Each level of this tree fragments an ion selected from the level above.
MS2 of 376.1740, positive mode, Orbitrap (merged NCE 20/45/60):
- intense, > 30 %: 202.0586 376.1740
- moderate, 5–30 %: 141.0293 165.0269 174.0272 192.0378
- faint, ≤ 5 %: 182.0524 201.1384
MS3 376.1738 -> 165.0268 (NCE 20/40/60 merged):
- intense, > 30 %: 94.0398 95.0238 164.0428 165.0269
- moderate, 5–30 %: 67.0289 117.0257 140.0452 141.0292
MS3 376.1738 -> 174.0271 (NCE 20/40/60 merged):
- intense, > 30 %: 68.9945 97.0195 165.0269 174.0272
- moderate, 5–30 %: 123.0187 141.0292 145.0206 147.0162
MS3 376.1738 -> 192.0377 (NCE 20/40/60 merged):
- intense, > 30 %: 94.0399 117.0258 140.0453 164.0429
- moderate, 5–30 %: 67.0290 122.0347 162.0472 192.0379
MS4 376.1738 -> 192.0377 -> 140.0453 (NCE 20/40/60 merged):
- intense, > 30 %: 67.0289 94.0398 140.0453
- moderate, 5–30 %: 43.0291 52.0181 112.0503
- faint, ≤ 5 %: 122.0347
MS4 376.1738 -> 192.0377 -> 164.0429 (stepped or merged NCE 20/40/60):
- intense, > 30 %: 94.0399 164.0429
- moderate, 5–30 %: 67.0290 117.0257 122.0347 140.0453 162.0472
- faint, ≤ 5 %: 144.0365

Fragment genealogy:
C19H21F3N5+ -(C11H18FN3)-> C8H3F2N2+
C19H21F3N5+ -(C13H18N2)-> C6H3F3N3+
Adduct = [M+H]+
Formula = C19H20F3N5
Smiles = CC(C)(C)c1nc2ccccc2n1C1CN(c2nccc(C(F)(F)F)n2)C1
